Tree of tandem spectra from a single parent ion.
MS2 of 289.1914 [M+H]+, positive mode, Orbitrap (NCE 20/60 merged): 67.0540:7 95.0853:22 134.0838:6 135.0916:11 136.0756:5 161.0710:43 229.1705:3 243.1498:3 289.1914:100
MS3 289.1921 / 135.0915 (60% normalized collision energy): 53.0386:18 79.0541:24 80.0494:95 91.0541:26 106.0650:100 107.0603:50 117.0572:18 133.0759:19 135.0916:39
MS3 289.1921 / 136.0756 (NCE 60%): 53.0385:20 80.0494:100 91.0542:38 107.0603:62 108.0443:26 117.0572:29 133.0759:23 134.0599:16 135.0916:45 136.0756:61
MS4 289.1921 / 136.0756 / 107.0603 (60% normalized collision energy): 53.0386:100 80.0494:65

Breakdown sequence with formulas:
C17H25N2O2+, minus C9H14O2 gives C8H11N2+
C17H25N2O2+, minus C9H15NO gives C8H10NO+
Formula: C17H24N2O2
Smiles: COCC1(C(=O)Nc2cnc3c(c2)CCC3)CCCCC1
